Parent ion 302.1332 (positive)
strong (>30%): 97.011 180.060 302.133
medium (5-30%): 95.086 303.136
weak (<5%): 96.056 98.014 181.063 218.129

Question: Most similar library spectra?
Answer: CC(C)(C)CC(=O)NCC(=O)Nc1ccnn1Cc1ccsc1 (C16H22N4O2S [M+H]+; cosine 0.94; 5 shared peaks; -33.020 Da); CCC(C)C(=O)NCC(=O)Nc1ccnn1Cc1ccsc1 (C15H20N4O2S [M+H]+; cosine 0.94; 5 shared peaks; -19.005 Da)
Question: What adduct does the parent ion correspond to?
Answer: [M+H]+
Question: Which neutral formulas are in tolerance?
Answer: C12H22ClF2NO3 (+1.0 ppm), C11H22F2NO4P (+1.6 ppm), C15H24ClNOS (-2.6 ppm), C16H19N3OS (+3.5 ppm), C14H21FNO3P (+5.4 ppm); 31 CHNOPSFCl formulas within 10 ppm
Question: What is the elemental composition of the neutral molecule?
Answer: C16H19N3OS
Question: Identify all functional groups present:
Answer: amide; thiophene; pyrazole
Question: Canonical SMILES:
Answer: C1CC2CC1C(C(=O)Nc1ccnn1Cc1ccsc1)C2
Question: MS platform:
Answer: Bruker timsTOF Pro 2
Question: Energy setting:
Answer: 20/40/60 eV combined
Question: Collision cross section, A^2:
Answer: 174.6
